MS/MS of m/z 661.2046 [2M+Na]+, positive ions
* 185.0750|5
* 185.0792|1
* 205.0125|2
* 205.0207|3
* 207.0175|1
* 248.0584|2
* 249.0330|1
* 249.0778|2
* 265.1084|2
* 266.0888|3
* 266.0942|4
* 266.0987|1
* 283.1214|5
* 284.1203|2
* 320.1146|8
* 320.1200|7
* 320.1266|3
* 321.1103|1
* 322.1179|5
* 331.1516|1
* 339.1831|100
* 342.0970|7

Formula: C16H18ClN3O2
Smiles: CC1(C)CN(C(=O)c2cnn(-c3cccc(Cl)c3)c2)CCO1
Instrument: Bruker timsTOF Pro 2
Collision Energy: 40 eV
